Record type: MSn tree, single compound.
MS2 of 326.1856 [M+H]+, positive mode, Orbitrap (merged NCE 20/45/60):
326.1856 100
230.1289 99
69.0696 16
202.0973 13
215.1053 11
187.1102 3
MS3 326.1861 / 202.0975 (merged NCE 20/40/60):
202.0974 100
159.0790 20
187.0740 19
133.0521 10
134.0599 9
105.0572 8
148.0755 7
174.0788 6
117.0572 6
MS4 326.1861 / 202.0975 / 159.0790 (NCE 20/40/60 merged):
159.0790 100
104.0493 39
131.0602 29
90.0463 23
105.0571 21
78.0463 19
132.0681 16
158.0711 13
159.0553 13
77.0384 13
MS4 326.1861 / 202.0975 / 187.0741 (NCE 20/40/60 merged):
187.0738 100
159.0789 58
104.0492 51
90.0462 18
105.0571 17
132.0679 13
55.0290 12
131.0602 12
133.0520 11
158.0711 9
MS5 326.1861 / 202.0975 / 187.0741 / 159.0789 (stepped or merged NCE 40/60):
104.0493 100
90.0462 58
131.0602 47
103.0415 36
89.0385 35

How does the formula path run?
C19H24N3O2+, minus C8H12O gives C11H12N3O+, minus C2H3O gives C9H9N3+
C19H24N3O2+, minus C8H12O gives C11H12N3O+, minus CH3 gives C10H9N3O+, minus CO gives C9H9N3+
FORMULA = C19H23N3O2
SMILES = COc1cccc(-c2cn3c(n2)N(C(=O)C2CCCC2)CCC3)c1
NAME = 8-CYCLOPENTANECARBONYL-2-(3-METHOXYPHENYL)-5H,6H,7H,8H-IMIDAZO[1,2-A]PYRIMIDINE
